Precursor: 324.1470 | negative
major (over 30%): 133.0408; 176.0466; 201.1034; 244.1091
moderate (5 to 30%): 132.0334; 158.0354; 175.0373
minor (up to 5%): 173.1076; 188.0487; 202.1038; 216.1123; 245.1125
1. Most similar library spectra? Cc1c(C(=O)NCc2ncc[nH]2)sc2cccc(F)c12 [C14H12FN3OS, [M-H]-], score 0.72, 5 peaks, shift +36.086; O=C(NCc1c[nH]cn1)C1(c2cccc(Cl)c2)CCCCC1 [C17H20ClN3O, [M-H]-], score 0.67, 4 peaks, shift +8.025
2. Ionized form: [M-H]-
3. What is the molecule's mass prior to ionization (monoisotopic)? 325.1539
4. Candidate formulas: C17H19N5O2 (+1.2 ppm), C11H25Cl2N7 (-1.8 ppm), C12H20ClN9 (+3.9 ppm), C16H23NO6 (+5.3 ppm), C11H21F2N5O4 (-5.8 ppm); 30 CHNOPSFCl formulas within 10 ppm
5. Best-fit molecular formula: C17H19N5O2
6. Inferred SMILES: O=C(NCc1cc[nH]n1)c1ccc2c(c1)[nH]c(=O)n2C1CCCC1
7. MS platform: Bruker timsTOF Pro 2
8. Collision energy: 40 eV
9. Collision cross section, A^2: 185.9
